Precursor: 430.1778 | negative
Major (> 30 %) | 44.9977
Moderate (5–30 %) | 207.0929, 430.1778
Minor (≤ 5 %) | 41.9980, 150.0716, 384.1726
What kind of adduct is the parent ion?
[M+HCOO]-
Possible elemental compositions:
C17H23N9S (-0.3 ppm), C21H24FN3O3 (-1.5 ppm), C15H32ClN3O4S (-1.6 ppm), C14H30ClFN5O2P (-3.6 ppm), C16H27F4N3OS (-3.9 ppm); 38 CHNOPSFCl formulas within 5 ppm
Neutral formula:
C21H24FN3O3
Annotated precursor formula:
C22H25FN3O5-
Main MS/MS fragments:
384.1726 C21H23FN3O3-
Suggested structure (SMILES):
COc1ccc(CCNC(=O)NCC2CC(=O)N(c3ccc(F)cc3)C2)cc1
MS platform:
Orbitrap ID-X
CE:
merged NCE 15/20/60
